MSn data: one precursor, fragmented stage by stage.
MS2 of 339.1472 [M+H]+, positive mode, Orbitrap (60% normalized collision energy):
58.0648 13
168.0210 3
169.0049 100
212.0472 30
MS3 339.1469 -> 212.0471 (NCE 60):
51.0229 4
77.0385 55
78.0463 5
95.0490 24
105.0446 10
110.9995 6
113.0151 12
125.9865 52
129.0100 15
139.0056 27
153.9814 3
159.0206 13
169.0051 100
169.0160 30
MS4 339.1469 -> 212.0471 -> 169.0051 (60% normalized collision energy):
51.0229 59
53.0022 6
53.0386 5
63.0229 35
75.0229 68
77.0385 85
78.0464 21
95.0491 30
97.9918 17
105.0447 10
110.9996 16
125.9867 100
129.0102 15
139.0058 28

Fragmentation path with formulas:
C17H24ClN2O3+ -(C7H13NO)-> C10H11ClNO2+ -(C2H5N)-> C8H6ClO2+
FORMULA: C17H23ClN2O3
SMILES: CCN1CCC2(CC1)OCCN2C(=O)c1ccc(OC)c(Cl)c1
NAME: 4-(3-chloro-4-methoxybenzoyl)-8-ethyl-1-oxa-4,8-diazaspiro[4.5]decane
